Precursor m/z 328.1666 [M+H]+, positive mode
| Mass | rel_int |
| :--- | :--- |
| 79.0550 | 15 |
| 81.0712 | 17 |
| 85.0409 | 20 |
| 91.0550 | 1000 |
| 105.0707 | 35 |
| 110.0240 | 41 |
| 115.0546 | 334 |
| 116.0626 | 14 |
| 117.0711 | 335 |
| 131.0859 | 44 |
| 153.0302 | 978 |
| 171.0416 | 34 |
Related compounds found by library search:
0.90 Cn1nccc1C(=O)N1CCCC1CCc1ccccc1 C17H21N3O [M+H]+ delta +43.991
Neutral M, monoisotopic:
327.1583
Possible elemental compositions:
C10H23ClFN7O2 (+2.3 ppm), C18H21N3O3 (+3.2 ppm), C9H26N7O2PS (-4.0 ppm); 35 CHNOPSFCl formulas within 10 ppm
What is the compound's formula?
C18H21N3O3
Interpret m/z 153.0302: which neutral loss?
C12H17N
Substructure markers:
91.0550 = benzyl/tropylium
Substructure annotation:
amide; benzene ring; pyrrolidine; pyrimidine
Predicted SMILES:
Cn1cc(C(=O)N2CCCC2CCc2ccccc2)c(=O)[nH]c1=O
MS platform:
Bruker timsTOF Pro 2
Collision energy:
60 eV
Collision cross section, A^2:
169.9
